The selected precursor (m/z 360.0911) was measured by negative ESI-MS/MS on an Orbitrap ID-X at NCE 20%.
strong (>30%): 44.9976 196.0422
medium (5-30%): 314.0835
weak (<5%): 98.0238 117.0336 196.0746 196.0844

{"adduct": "[M+HCOO]-", "candidate_formulas": "C17H17NO3S (-0.1 ppm), C11H23Cl2N3OS (-3.1 ppm), C11H18N5O2PS (+3.2 ppm), C14H18FNO4S (-3.7 ppm); 25 CHNOPSFCl formulas within 5 ppm", "formula": "C17H17NO3S", "smiles": "CC(O)(CNC(=O)Cc1ccsc1)c1cc2ccccc2o1"}
